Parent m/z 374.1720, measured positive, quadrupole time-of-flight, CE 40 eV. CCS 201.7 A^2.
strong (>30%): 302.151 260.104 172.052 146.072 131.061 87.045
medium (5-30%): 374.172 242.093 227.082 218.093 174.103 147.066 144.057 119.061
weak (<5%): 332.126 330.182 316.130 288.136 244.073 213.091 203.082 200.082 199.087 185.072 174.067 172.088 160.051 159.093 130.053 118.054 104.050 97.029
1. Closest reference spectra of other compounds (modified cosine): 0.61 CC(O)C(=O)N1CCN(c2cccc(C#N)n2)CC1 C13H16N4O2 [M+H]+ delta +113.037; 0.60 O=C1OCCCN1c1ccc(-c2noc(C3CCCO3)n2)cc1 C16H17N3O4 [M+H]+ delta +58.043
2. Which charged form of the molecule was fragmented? [M+H]+
3. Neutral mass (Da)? 373.1638
4. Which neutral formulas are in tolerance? C19H29ClFNOS (+1.3 ppm), C22H22F3NO (-1.7 ppm), C19H23N3O5 (+2.6 ppm), C18H24N5O2P (-5.5 ppm); 71 CHNOPSFCl formulas within 10 ppm
5. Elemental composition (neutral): C19H23N3O5
6. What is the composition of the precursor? C19H24N3O5+
7. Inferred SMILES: CC(C)OC1(c2nc(-c3ccc(N4CCCOC4=O)cc3)no2)CCOC1
8. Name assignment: 3-(4-{5-[3-(propan-2-yloxy)oxolan-3-yl]-1,2,4-oxadiazol-3-yl}phenyl)-1,3-oxazinan-2-one
